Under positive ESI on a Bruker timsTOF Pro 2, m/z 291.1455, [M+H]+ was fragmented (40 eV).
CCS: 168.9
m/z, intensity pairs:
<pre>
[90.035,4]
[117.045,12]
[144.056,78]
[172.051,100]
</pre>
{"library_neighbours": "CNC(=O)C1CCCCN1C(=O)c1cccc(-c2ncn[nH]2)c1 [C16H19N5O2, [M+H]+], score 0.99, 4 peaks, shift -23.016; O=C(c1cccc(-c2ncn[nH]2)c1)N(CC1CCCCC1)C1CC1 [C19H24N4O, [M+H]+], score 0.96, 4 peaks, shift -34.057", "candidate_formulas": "C14H18N4O3 (+1.1 ppm), C11H19FN4O4 (-2.8 ppm), C10H22F3N2O2P (+3.9 ppm), C13H23ClN2O3 (-5.2 ppm), C8H20F2N4O5 (-6.7 ppm); 18 CHNOPSFCl formulas within 10 ppm", "formula": "C14H18N4O3", "fragments": "172.051 C9H6N3O+; 144.056 C8H6N3+", "groups": "amide; alcohol; methoxy; benzene ring", "name": "N-(2-hydroxy-3-methoxypropyl)-N-methyl-4-(1H-1,2,4-triazol-5-yl)benzamide", "smiles": "COCC(O)CN(C)C(=O)c1ccc(-c2ncn[nH]2)cc1"}
